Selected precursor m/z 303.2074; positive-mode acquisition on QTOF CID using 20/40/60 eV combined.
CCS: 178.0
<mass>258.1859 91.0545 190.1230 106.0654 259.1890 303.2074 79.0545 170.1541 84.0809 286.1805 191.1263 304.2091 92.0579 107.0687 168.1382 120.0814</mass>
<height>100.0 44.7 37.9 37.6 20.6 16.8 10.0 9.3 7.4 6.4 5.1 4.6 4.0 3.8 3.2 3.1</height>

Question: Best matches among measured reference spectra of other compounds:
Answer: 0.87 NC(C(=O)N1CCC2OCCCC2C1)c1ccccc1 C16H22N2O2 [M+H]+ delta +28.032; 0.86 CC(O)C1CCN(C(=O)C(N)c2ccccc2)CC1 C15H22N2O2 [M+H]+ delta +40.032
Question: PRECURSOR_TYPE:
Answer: [M+H]+
Question: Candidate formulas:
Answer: C15H27FN2O3 (-1.5 ppm), C18H26N2O2 (+2.3 ppm), C15H30N2O2S (-8.9 ppm), C13H24F2N6 (-9.7 ppm); 11 CHNOPSFCl formulas within 10 ppm
Question: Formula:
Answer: C18H26N2O2
Question: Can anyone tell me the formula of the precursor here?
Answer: C18H27N2O2+
Question: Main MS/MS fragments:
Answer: 258.1859 C17H24NO+, 190.1230 C12H16NO+, 106.0654 C7H8N+, 91.0545 C7H7+, 79.0545 C6H7+
Question: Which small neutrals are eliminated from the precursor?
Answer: CH3NO (formamide (or NH3 + CO)) to 258.1859
Question: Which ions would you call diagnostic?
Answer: 91.0545 = benzyl/tropylium; 84.0809 = tetrahydropyridinium (piperidine type)
Question: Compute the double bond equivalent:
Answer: 7
Question: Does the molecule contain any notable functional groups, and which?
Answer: amide; primary amine; benzene ring; piperidine
Question: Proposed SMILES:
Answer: NC(C(=O)N1CCC(OC2CCCC2)CC1)c1ccccc1
